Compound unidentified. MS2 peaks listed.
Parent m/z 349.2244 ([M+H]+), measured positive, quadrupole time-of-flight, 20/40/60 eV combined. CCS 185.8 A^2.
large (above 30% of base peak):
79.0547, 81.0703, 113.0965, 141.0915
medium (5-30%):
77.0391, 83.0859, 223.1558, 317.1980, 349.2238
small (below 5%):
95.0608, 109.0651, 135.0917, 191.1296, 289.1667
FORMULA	C18H28N4O3
SMILES	CNC(=O)C1CN(C(=O)C2(CCOC)CCC2)CC1c1cnn(C)c1
